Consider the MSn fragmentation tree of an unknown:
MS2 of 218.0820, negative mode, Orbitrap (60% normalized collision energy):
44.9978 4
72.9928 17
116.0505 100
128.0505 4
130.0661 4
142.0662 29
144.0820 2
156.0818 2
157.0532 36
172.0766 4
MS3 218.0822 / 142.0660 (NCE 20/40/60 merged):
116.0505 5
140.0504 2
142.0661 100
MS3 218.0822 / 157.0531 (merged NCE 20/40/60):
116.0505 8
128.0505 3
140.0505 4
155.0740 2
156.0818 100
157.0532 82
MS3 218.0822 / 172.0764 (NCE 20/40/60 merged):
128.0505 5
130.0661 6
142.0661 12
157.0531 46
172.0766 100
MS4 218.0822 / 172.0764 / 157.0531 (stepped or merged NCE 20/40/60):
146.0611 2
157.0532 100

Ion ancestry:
C12H12NO3-, minus C2H4O3 gives C10H8N-
C12H12NO3-, minus C2H5O2 gives C10H7NO-
C12H12NO3-, minus CH2O2 gives C11H10NO-, minus CH3 gives C10H7NO-
What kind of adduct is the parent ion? [M-H]-
Formula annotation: C12H13NO3
Into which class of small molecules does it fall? Organoheterocyclic compounds > Indoles and derivatives > Indoles
Give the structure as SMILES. CC(c1c[nH]c2ccccc12)C(O)C(=O)O
